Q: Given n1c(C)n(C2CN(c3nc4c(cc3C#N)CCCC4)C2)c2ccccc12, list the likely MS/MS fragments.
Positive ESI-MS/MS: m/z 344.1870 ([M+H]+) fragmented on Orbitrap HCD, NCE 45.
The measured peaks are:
# weak [0-5%]
130.0647,140.0493
# medium [5-30%]
157.0756,159.0913
# strong [30-100%]
175.0863,184.0866,212.1181
